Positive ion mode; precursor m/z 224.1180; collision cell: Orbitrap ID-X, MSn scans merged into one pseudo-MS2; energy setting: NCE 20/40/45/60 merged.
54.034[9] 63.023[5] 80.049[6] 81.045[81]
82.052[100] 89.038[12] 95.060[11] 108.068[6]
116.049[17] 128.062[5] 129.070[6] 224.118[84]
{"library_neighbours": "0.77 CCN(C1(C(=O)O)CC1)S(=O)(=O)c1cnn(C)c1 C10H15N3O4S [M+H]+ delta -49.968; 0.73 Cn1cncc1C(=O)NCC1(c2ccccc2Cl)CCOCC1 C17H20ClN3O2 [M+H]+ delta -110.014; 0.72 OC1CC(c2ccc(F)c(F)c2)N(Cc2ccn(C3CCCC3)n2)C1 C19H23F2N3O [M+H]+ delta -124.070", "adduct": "[M+H]+", "neutral_mass": "223.1109", "formula": "C14H13N3", "fragments": "116.049 C8H6N+; 95.060 C5H7N2+; 89.038 C7H5+; 82.052 C4H6N2+; 81.045 C4H5N2+", "class": "Organoheterocyclic compounds / Imidazopyridines", "groups": "nitrile, benzene ring, imidazole", "smiles": "N#Cc1ccc(C2CCCc3cncn32)cc1", "name": "Fadrozole"}
